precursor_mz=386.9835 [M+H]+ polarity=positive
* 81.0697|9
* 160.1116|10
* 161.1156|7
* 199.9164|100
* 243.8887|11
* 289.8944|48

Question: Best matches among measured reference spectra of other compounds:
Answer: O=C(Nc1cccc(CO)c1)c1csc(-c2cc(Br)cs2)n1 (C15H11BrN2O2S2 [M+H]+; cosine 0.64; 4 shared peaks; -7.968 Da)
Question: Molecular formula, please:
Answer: C14H15BrN2O2S2
Question: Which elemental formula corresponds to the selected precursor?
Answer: C14H16BrN2O2S2+
Question: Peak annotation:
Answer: 243.8887 C7H3BrNS2+; 81.0697 C6H9+
Question: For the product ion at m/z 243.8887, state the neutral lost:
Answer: C7H13NO2
Question: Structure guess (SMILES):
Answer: CC1(NC(=O)c2csc(-c3ccc(Br)s3)n2)CCOCC1
Question: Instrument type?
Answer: Orbitrap ID-X
Question: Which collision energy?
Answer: NCE 60
